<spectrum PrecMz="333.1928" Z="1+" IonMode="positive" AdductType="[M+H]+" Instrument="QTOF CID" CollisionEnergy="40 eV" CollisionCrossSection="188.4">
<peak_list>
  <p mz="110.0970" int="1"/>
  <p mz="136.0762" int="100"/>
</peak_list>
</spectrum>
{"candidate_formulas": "C10H24N10OS (0.0 ppm), C17H24N4O3 (+2.1 ppm), C17H32O2S2 (+3.5 ppm), C11H26F2N4O5 (-4.8 ppm), C16H28O7 (+6.1 ppm); 24 CHNOPSFCl formulas within 10 ppm", "formula": "C17H24N4O3", "smiles": "Cc1noc(C2CC(O)C(CNC(=O)c3cc(C)n(C)c3C)C2)n1"}
